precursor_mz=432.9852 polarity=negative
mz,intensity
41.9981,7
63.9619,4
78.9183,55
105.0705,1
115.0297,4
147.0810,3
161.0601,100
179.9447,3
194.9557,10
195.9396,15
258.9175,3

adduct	[M-H]-
formula	C18H15BrN2O4S
fragments	179.9447 C7H3BrN-, 161.0601 C10H9O2-, 78.9183 Br-, 63.9619 O2S-, 41.9981 CNO-
diagnostic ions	78.9183 = bromide; 41.9981 = cyanate
smiles	Cc1cc2c(cc1C)C(C(=O)NS(=O)(=O)c1cc(Br)cc(C#N)c1)CO2
instrument	Orbitrap ID-X
collision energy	60% (normalized)
